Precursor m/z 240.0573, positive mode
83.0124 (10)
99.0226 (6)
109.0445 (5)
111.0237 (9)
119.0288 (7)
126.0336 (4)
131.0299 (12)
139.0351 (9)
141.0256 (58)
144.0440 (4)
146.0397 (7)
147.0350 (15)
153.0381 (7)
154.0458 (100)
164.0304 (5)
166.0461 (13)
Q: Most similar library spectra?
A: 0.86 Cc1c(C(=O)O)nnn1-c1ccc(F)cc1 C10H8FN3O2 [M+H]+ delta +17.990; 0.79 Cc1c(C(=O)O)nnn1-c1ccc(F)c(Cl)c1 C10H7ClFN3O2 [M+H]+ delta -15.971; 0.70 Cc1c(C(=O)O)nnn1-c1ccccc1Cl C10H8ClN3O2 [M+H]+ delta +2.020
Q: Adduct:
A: [M+H]+
Q: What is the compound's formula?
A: C10H7F2N3O2
Q: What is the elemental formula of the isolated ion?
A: C10H8F2N3O2+
Q: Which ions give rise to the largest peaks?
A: 109.0445 C7H6F+
Q: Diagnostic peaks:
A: 109.0445 = fluorobenzyl
Q: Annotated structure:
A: Cc1c(C(=O)O)nnn1-c1ccc(F)c(F)c1
Q: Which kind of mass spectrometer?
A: Orbitrap ID-X
Q: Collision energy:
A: 60% (normalized)
